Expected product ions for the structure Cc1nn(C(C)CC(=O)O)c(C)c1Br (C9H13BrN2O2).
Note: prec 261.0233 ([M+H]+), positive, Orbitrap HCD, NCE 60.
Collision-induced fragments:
41.0384  159 [C3H5+]
43.0177  249 [C2H3O+]
45.0333  152 [C2H5O+]
54.0336  48
69.0332  999 [C4H5O+]
80.0491  88 [C5H6N+]
81.0445  35
81.0570  35
87.0437  47 [C4H7O2+]
95.0601  622 [C5H7N2+]
96.0679  829 [C5H8N2+]
107.0601  42
121.0758  34 [C7H9N2+]
122.0836  140 [C7H10N2+]
174.9866  541 [C5H8BrN2+]
201.0023  89 [C7H10BrN2+]
